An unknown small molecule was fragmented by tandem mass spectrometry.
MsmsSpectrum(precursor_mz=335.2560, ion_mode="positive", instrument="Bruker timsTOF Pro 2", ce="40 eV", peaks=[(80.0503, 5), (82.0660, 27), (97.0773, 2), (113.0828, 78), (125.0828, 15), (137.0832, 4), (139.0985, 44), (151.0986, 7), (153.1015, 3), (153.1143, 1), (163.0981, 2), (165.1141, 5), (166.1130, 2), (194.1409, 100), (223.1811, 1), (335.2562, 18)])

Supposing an [M+H]+ ion, M works out to 335.2560 - 1.0073 = 334.2487 Da.
The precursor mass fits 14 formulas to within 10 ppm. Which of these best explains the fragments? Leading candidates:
C14H31FN6O2 -1.6 ppm, 98%
C17H30N6O +1.8 ppm, 99%
C15H35N4O2P -3.1 ppm, 72%
Chosen: C17H30N6O. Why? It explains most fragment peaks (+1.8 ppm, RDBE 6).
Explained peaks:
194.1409 C9H16N5+, loss of C8H15NO
151.0986 C7H11N4+, loss of C10H20N2O
139.0985 C6H11N4+, loss of C11H20N2O
125.0828 C5H9N4+, loss of C12H22N2O
113.0828 C4H9N4+, loss of C13H22N2O
82.0660 C5H8N+, loss of C12H23N5O
80.0503 C5H6N+, loss of C12H25N5O
Matched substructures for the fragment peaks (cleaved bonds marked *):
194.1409 *CN1CCN(c2nnc(C)n2C)CC1
113.0828 *N(*)c1nnc(C)n1C
All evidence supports C17H30N6O with the connectivity Cc1nnc(N2CCN(CC(=O)NCC3CCCCC3)CC2)n1C.
